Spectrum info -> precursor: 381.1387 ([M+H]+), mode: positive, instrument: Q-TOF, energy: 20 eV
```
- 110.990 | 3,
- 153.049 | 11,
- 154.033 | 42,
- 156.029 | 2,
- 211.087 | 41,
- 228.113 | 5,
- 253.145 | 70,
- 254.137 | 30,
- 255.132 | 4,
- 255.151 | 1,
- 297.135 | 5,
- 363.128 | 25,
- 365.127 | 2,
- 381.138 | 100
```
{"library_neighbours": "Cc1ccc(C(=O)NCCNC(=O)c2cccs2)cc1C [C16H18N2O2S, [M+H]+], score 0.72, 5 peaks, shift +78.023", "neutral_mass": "380.1307", "candidate_formulas": "C15H15F3N8O (-1.8 ppm), C20H20N4O2S (+1.9 ppm), C11H24Cl2F2N6O2 (+2.2 ppm), C19H25Cl2F3 (+7.6 ppm), C12H27ClF2N4OS2 (+8.2 ppm); 133 CHNOPSFCl formulas within 10 ppm", "formula": "C20H20N4O2S", "smiles": "O=C(NCCNC(=O)c1cc(C2CC2)nn1-c1ccccc1)c1cccs1"}
